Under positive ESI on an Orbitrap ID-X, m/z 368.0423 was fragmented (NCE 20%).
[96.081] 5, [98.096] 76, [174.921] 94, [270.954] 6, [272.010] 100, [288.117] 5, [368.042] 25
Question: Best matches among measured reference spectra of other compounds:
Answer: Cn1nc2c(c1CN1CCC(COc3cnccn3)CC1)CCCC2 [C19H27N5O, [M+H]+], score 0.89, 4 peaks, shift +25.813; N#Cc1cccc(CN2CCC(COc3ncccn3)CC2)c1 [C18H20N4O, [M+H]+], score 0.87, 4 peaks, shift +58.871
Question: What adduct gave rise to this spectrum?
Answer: [M+H]+
Question: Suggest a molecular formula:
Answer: C15H18BrN3OS
Question: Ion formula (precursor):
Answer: C15H19BrN3OS+
Question: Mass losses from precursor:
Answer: BrH (hydrogen bromide) to 288.117
Question: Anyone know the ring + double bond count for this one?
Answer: 8
Question: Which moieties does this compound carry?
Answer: tertiary amine; piperidine; thiophene; pyrimidine; aryl bromide
Question: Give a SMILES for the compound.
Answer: Brc1ccc(CN2CCCC(COc3ncccn3)C2)s1
